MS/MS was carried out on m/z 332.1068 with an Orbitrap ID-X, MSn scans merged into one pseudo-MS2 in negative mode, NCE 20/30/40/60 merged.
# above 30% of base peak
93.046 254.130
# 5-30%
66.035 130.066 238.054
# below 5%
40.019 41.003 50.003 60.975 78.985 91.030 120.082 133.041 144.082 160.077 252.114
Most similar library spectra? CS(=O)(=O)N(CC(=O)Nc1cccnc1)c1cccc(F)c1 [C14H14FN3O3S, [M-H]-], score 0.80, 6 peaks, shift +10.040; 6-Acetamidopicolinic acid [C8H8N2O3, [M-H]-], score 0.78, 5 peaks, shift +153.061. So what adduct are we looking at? [M-H]-. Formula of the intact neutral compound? C16H19N3O3S. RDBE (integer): 9. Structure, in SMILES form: Cc1ccc(C)c(N(CC(=O)Nc2cccnc2)S(C)(=O)=O)c1.
